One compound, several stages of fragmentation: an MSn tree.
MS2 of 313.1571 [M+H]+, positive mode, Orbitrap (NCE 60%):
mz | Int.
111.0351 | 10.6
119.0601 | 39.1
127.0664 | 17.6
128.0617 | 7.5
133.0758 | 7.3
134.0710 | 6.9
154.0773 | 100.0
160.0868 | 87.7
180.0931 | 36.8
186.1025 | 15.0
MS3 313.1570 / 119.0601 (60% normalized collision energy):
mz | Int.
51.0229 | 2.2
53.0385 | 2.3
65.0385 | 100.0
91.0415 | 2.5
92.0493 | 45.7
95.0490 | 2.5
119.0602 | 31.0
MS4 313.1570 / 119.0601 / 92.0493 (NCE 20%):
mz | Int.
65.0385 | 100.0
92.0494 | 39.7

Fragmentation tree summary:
C16H18FN6+, minus C9H11FN4 gives C7H7N2+, minus CHN gives C6H6N+
{"formula": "C16H17FN6", "smiles": "Cc1ncnc(N2CCN(c3nc4ccccc4[nH]3)CC2)c1F"}
